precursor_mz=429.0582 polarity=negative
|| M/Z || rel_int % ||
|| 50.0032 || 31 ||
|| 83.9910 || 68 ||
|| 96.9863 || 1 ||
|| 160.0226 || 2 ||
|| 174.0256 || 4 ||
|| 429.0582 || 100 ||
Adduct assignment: [M-H]-. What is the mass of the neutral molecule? 430.0671. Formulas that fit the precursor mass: C18H18ClF2N2O4P (-1.4 ppm), C19H18Cl2F2N2O3 (-1.8 ppm), C21H14N6OS2 (-3.7 ppm); 167 CHNOPSFCl formulas within 5 ppm. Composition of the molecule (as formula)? C21H14N6OS2. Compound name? BTSA1. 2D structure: c1cccc(-c2csc(-n3[nH]c(-c4ccccc4)c(N=Nc4nccs4)c3=O)n2)c1. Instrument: Orbitrap ID-X. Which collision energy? stepped or merged NCE 20/45/60.
